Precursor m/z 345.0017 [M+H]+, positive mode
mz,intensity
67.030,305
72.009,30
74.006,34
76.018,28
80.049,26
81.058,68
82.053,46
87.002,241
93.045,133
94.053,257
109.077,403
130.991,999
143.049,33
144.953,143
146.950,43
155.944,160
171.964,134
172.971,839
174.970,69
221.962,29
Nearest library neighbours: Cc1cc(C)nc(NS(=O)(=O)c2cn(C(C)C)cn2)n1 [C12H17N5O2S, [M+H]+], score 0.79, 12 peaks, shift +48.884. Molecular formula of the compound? C11H13BrN4O2S. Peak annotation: 172.971 C5H6BrN2+; 130.991 C3H3N2O2S+; 109.077 C6H9N2+. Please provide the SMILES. CC(C)n1cnc(S(=O)(=O)Nc2cc(Br)ccn2)c1. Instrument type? Bruker timsTOF Pro 2. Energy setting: 60 eV. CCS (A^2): 169.1.
